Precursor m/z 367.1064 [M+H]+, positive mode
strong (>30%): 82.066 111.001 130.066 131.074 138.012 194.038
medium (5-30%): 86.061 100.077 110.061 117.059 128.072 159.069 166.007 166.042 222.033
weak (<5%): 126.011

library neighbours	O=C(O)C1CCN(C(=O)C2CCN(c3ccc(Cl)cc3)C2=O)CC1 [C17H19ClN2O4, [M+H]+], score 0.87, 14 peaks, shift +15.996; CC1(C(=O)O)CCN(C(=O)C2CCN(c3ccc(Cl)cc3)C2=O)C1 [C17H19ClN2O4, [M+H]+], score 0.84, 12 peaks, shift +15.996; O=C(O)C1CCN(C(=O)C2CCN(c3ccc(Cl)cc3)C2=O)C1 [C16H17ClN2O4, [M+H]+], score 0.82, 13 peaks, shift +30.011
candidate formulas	C17H19ClN2O5 (+2.4 ppm), C15H18F4N2O2S (-9.3 ppm), C13H12F6N6 (-9.9 ppm); 135 CHNOPSFCl formulas within 10 ppm
formula	C17H19ClN2O5
fragments	138.012 C7H5ClN+; 130.066 C9H8N+; 82.066 C5H8N+
rdbe	9
smiles	O=C(O)CC1CN(C(=O)C2CCN(c3ccc(Cl)cc3)C2=O)CCO1
instrument	Bruker timsTOF Pro 2
collision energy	60 eV
ccs	185.3
